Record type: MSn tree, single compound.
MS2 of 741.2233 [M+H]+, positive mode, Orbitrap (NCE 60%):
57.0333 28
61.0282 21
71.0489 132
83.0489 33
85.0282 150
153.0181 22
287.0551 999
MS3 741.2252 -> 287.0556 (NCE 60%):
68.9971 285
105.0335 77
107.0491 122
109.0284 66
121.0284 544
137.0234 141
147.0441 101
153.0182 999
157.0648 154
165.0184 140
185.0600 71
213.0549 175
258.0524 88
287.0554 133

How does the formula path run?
C33H41O19+ -(C18H30O13)-> C15H11O6+
1. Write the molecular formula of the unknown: C33H40O19
2. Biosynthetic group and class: Shikimates and Phenylpropanoids > Flavonoids > Flavonols
3. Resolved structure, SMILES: CC1OC(OCC2OC(Oc3c(-c4ccc(O)cc4)oc4cc(O)cc(O)c4c3=O)C(OC3OC(C)C(O)C(O)C3O)C(O)C2O)C(O)C(O)C1O
4. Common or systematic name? Clitorin
5. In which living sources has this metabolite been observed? Lysimachia nummularia, Lysimachia fortunei, Lysimachia christinae, Ginkgo biloba and 10 more
